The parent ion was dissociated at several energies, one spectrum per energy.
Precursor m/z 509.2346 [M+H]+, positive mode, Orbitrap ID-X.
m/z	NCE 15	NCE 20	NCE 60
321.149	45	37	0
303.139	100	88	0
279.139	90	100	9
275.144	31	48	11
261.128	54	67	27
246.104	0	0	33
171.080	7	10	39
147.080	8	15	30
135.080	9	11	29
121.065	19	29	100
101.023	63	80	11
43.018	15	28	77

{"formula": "C27H34F2O7", "smiles": "C12CC(F)C3=CC(=O)C=CC3(C)C1(F)C(O)CC1(C)C2CCC1(OC(=O)CCC)C(=O)COC(C)=O", "name": "difluprednate"}
